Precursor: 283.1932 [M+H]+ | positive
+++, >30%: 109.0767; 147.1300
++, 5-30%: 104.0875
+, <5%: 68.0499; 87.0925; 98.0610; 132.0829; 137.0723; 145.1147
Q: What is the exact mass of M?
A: 282.1856
Q: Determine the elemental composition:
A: C14H23FN4O
Q: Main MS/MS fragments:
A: 147.1300 C7H16FN2+, 145.1147 C7H14FN2+, 104.0875 C5H11FN+, 68.0499 C4H6N+
Q: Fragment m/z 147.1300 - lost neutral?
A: C7H8N2O
Q: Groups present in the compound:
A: amide, tertiary amine, piperazine, pyrazole
Q: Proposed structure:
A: C(F)CCN1CCN(C(=O)Cc2c(C)n[nH]c2C)CC1
Q: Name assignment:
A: 2-(3,5-dimethyl-1H-pyrazol-4-yl)-1-[4-(3-fluoropropyl)piperazin-1-yl]ethan-1-one
Q: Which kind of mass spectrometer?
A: Bruker timsTOF Pro 2
Q: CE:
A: 40 eV
Q: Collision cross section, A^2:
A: 165.7
